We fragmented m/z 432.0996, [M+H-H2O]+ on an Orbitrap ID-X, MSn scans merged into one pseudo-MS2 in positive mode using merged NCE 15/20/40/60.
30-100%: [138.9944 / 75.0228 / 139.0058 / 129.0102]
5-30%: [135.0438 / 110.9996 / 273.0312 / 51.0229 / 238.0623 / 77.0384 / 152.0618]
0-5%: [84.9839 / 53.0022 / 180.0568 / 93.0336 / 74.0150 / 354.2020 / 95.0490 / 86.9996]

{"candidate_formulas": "C25H20ClNO5 (-0.2 ppm), C14H19N5O12 (-0.3 ppm), C27H11N7O (+0.8 ppm), C17H17F5N5O2P (-2.5 ppm); 147 CHNOPSFCl formulas within 5 ppm", "formula": "C25H20ClNO5", "fragments": "138.9944 C7H4ClO+; 135.0438 C8H7O2+; 110.9996 C6H4Cl+; 77.0384 C6H5+; 75.0228 C6H3+", "smiles": "CC(C(=O)c1ccc(Cl)cc1)C1(O)C(=O)N(Cc2ccc3c(c2)OCO3)c2ccccc21"}
